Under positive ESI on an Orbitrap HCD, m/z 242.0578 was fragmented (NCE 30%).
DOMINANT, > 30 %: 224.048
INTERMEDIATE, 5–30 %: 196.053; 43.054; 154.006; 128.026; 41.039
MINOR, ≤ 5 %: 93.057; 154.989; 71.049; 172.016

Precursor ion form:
[M+H]+
Q: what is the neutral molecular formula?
C11H12ClNO3
Structure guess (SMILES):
CC(C)C(=O)Nc1ccc(Cl)c(C(=O)O)c1
